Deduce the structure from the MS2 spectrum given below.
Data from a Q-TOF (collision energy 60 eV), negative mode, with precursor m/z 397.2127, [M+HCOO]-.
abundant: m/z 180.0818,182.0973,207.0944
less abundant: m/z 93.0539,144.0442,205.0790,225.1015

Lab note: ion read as [M+HCOO]-, so M = 397.2127 - 44.9982 = 352.2145 Da.
Of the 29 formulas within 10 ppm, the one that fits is C22H28N2O2 (-1.6 ppm, RDBE 10).
Fragment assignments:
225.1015 C14H13N2O-, loss of C9H16O3
207.0944 C14H11N2-, loss of C9H18O4
205.0790 C14H9N2-, loss of C9H20O4
182.0973 C13H12N-, loss of C10H17NO4
180.0818 C13H10N-, loss of C10H19NO4
144.0442 C9H6NO-, loss of C14H23NO3
These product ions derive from CCCC1(CO)CCN(C(=O)c2ccccc2Nc2ccc(C)cc2)C1, molecular formula C22H28N2O2.
Be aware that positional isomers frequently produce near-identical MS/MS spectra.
